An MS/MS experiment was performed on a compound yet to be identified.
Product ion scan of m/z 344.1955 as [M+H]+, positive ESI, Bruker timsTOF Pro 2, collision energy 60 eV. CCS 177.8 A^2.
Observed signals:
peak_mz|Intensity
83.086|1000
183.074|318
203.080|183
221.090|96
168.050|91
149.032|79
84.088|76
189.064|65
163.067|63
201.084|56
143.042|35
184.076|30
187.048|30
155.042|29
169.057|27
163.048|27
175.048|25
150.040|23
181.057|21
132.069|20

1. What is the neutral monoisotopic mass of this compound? 343.1871
2. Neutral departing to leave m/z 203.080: C8H15NO
3. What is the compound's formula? C17H24F3N3O
4. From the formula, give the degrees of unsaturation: 6
5. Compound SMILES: CN(CC1CCc2nc(C(F)(F)F)cn2C1)C(=O)C1(C)CCCC1
6. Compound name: N,1-dimethyl-N-{[2-(trifluoromethyl)-5H,6H,7H,8H-imidazo[1,2-a]pyridin-6-yl]methyl}cyclopentane-1-carboxamide
